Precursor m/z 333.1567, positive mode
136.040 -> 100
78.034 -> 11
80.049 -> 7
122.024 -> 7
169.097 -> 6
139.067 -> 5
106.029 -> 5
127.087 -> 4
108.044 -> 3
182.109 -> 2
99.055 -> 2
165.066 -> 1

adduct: [M+H]+
neutral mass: 332.1485
formula: C16H20N4O4
precursor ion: C16H21N4O4+
fragments: 136.040 C7H6NO2+; 80.049 C5H6N+; 78.034 C5H4N+
smiles: COc1ncccc1C(=O)N1CCOC(c2nnc(C(C)C)o2)C1
instrument: Bruker timsTOF Pro 2
collision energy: 40 eV
ccs: 175.9
